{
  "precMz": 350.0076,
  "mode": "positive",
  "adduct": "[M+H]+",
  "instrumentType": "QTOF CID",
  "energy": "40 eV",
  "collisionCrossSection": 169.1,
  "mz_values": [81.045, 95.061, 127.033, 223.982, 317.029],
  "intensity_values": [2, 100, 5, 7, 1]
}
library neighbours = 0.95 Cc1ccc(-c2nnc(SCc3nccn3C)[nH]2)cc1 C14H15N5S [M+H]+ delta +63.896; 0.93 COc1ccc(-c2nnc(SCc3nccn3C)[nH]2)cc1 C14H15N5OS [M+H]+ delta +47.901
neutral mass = 348.9997
formula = C13H12BrN5S
precursor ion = C13H13BrN5S+
groups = thioether; benzene ring; imidazole; aryl bromide
name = 3-(2-bromophenyl)-5-{[(1-methyl-1H-imidazol-2-yl)methyl]sulfanyl}-4H-1,2,4-triazole
smiles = Cn1ccnc1CSc1nnc(-c2ccccc2Br)[nH]1
